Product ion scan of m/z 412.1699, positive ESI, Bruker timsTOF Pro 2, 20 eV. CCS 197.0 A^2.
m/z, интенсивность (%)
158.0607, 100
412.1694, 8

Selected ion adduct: [M+H]+. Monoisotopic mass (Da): 411.1617. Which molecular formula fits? C22H25N3O3S. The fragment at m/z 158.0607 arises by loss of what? C12H18N2O2S. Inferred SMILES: Cc1ccc(S(=O)(=O)N2CCCN(C(=O)c3cn(C)c4ccccc34)CC2)cc1.
